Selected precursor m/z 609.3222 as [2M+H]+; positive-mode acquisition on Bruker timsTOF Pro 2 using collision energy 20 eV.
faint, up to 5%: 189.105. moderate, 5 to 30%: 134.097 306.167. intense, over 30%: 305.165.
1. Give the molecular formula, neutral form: C20H20N2O
2. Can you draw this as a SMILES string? O=C(CCc1c[nH]c2ccccc12)NC1CC1c1ccccc1
